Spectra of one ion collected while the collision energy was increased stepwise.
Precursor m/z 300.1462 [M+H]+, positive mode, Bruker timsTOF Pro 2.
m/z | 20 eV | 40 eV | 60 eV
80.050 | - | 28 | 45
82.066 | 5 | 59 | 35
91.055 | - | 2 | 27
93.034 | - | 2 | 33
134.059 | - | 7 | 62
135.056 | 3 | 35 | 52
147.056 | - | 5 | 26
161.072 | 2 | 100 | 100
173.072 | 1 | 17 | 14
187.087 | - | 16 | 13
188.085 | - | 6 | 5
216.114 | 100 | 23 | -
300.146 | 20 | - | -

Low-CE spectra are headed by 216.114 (C12H14N3O+); high-CE spectra are headed by 161.072 (C9H9N2O+).
fragments: 216.114 C12H14N3O+; 187.087 C11H11N2O+; 173.072 C10H9N2O+; 161.072 C9H9N2O+; 147.056 C8H7N2O+; 135.056 C7H7N2O+; 82.066 C5H8N+; 80.050 C5H6N+
formula: C15H17N5O2
name: 2-{4-[(3-methyl-1,2,4-oxadiazol-5-yl)methyl]piperazin-1-yl}-1,3-benzoxazole
smiles: Cc1noc(CN2CCN(c3nc4ccccc4o3)CC2)n1
